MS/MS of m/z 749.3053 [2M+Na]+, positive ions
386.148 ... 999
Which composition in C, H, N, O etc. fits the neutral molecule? C21H21N3O3
Which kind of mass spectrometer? Bruker timsTOF Pro 2
Collision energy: 40 eV
Collision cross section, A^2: 270.2
